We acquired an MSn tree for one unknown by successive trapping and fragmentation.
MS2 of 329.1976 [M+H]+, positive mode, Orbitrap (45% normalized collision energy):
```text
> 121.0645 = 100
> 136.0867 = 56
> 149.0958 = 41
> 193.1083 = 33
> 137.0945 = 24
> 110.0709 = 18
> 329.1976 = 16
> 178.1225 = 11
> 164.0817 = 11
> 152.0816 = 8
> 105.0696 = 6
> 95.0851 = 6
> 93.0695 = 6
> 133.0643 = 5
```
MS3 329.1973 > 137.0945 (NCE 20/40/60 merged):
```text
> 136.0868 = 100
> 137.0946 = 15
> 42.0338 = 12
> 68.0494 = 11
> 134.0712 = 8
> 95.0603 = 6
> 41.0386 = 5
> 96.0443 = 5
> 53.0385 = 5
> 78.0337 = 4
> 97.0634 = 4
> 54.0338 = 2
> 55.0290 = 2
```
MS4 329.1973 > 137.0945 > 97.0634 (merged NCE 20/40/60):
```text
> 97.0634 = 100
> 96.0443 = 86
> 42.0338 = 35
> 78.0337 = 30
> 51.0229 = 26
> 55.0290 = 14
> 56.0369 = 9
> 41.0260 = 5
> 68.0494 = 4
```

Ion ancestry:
C18H25N4O2+ -(C11H14NO2)-> C7H11N3+ -(C3H4)-> C4H7N3+
formula: C18H24N4O2
smiles: CCOc1ccccc1CCNC(=O)C1CCc2nc(C)nn2C1
